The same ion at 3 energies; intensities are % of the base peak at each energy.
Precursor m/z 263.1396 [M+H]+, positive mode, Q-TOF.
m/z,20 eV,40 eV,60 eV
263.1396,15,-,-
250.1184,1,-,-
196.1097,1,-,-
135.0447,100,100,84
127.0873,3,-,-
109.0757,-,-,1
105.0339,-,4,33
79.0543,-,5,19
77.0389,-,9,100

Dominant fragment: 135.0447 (C8H7O2+) at low energy, 77.0389 (C6H5+) at high energy.
fragments	135.0447 C8H7O2+; 105.0339 C7H5O+; 79.0543 C6H7+; 77.0389 C6H5+
formula	C14H18N2O3
smiles	CN(Cc1ccc2c(c1)OCO2)C(=O)C1CCNC1
